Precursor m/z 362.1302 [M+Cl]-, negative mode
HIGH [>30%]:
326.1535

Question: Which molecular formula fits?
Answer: C16H18FN7
Question: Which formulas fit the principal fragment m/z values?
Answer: 326.1535 C16H17FN7-
Question: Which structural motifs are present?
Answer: piperazine; pyrimidine; aryl fluoride
Question: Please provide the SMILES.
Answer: CCc1ncnc(N2CCN(c3ncnc4cc[nH]c34)CC2)c1F
Question: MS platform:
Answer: Orbitrap ID-X
Question: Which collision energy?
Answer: 20% (normalized)
